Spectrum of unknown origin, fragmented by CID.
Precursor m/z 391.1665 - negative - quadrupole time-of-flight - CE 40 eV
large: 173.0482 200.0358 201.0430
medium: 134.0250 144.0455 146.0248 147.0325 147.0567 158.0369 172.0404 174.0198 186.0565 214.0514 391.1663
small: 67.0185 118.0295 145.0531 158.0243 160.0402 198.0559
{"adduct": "[M-H]-", "formula": "C23H24N2O4", "smiles": "CN(C(=O)COc1cccc(NC(=O)c2ccco2)c1)C(C)(C)c1ccccc1"}
